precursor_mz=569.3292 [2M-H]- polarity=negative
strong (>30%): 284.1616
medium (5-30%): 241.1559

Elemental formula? C13H23N3O4. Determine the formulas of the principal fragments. 284.1616 C13H22N3O4-; 241.1559 C12H21N2O3-. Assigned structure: CC(C)CC(NC(=O)C1CCCN(C(N)=O)C1)C(=O)O. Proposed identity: (2R)-2-[(1-carbamoylpiperidin-3-yl)formamido]-4-methylpentanoic acid. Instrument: Bruker timsTOF Pro 2. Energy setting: 20 eV. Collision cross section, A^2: 236.5.
